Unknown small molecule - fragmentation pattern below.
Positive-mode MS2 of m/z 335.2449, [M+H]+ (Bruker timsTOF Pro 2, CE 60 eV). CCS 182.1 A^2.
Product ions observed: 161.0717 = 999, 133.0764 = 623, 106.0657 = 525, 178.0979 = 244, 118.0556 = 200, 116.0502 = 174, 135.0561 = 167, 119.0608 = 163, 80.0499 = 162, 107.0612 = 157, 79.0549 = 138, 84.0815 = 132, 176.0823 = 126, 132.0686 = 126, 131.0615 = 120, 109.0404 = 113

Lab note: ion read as [M+H]+, so M = 335.2449 - 1.0073 = 334.2376 Da.
We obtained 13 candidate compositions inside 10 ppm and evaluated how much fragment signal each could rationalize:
C18H30N4O2 +2.2 ppm, 95%
C13H31ClN8 +4.8 ppm, 48%
C13H28F2N8 -8.6 ppm, 37%
C16H29F3N4 +9.5 ppm, 19%
C23H30N2 -9.8 ppm, 56%
m/z 161.0717 fits C18H30N4O2 (as C9H9N2O+) and rules out C23H30N2.
The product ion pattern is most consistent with C18H30N4O2 (mass error +2.2 ppm, RDBE 6).
Can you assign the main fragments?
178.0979 C9H12N3O+, loss of C9H19NO
161.0717 C9H9N2O+, loss of C9H22N2O
135.0561 C7H7N2O+, loss of C11H24N2O
133.0764 C8H9N2+, loss of C10H22N2O2
119.0608 C7H7N2+, loss of C11H24N2O2
116.0502 C8H6N+, loss of C10H25N3O2
107.0612 C6H7N2+, loss of C12H24N2O2
106.0657 C7H8N+, loss of C11H23N3O2
80.0499 C5H6N+, loss of C13H25N3O2
Rough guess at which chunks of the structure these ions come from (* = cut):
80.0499 *C1CCCCN1*
All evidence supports C18H30N4O2 with the connectivity CCOC1CC(CN2CCCCC2c2[nH]ncc2C(=O)N(C)C)C1.
